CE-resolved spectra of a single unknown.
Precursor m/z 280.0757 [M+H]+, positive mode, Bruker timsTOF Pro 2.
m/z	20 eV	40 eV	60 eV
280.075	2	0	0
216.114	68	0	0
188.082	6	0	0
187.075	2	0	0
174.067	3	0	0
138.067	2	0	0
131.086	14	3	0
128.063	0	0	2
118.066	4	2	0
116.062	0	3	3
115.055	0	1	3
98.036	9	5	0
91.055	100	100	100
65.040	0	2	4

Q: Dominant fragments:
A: 91.055 C7H7+
Q: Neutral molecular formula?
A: C12H13N3O3S
Q: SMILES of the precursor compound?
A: C=CCn1c(S(=O)(=O)Cc2ccccc2)n[nH]c1=O
